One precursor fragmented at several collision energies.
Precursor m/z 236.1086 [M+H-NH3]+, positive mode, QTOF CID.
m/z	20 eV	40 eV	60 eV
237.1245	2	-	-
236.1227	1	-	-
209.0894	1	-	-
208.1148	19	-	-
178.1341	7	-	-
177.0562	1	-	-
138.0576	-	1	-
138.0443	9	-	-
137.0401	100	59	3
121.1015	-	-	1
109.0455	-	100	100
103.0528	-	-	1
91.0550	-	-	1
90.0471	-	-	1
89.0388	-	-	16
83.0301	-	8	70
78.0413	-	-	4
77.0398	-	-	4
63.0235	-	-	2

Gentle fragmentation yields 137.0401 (C8H6FO+) as the main ion, while stronger fragmentation makes 109.0455 (C7H6F+) the main ion.
Which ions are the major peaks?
208.1148 C12H15FNO+, 137.0401 C8H6FO+, 109.0455 C7H6F+, 89.0388 C7H5+
What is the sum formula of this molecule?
C13H17FN2O2
Elucidated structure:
Cc1cc(F)cc(C(=O)NC(C(N)=O)C(C)C)c1
